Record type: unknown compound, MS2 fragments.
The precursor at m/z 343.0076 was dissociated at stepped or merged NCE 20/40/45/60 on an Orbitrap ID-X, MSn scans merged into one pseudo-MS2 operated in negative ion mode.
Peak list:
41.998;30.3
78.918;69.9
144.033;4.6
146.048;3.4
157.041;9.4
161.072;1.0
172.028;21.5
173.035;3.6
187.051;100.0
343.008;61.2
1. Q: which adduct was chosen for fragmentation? [M-H]-
2. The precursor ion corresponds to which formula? C16H12BrN2O2-
3. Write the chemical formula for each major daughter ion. 187.051 C10H7N2O2-; 173.035 C9H5N2O2-; 172.028 C9H4N2O2-; 157.041 C9H5N2O-; 146.048 C8H6N2O-; 144.033 C8H4N2O-; 78.918 Br-; 41.998 CNO-
4. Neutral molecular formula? C16H13BrN2O2
5. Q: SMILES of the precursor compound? CN1C(=O)Cc2cc(NC(=O)c3cccc(Br)c3)ccc21
